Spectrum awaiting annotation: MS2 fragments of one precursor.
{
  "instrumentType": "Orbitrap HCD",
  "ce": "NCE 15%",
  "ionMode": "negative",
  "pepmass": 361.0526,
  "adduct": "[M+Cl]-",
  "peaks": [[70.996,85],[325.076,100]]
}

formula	C16H14N4O2S
groups	amide; benzene ring; pyridine
smiles	Cc1nnsc1C(=O)NCc1cccc(Oc2ccccn2)c1
